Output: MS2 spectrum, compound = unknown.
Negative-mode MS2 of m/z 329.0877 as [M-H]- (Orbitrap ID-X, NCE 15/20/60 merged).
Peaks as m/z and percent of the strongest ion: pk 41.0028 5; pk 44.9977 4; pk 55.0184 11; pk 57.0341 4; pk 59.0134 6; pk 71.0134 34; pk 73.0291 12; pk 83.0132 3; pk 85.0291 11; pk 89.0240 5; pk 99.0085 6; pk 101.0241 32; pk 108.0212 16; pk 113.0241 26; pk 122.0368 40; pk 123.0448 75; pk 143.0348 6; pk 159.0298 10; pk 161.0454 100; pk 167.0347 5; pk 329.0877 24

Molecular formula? C14H18O9
Q: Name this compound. Phaseoloidin
In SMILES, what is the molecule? O=C(O)Cc1cc(O)ccc1OC1OC(CO)C(O)C(O)C1O
The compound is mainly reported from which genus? Entada
